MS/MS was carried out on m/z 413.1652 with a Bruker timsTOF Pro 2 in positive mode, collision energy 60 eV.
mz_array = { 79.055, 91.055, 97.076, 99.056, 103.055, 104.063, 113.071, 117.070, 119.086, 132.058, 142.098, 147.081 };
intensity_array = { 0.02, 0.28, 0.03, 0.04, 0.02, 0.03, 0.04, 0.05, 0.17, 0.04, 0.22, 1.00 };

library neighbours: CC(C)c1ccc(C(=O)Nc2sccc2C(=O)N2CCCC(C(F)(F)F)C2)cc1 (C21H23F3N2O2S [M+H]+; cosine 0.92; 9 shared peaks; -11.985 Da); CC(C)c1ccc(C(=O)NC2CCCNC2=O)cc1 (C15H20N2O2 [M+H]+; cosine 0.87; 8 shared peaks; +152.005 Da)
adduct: [M+H]+
candidate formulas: C21H24N4O3S (+2.5 ppm), C18H28N4O3S2 (-5.7 ppm), C17H20N10OS (+9.0 ppm); 156 CHNOPSFCl formulas within 10 ppm
formula: C21H24N4O3S
fragments: 147.081 C10H11O+; 142.098 C6H12N3O+; 119.086 C9H11+; 117.070 C9H9+; 91.055 C7H7+
rdbe: 12
smiles: O=C(Nc1sccc1C(=O)N1CCN2C(=O)NCC2C1)c1ccc(C(C)C)cc1
